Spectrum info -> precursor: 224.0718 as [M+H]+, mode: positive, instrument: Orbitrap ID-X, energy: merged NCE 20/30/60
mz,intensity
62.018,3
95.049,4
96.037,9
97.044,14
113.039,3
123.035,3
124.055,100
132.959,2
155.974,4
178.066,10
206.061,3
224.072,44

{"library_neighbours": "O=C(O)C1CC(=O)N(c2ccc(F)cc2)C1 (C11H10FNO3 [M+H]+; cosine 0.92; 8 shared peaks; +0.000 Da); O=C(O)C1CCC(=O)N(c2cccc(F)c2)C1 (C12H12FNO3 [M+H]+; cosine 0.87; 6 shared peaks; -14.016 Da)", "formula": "C11H10FNO3", "precursor_ion": "C11H11FNO3+", "smiles": "c1ccc(N2CC(C(=O)O)CC2=O)cc1F"}
